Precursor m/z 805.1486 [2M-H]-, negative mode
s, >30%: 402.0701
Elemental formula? C17H17N5O3S2. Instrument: Bruker timsTOF Pro 2. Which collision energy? 20 eV. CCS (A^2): 283.7.
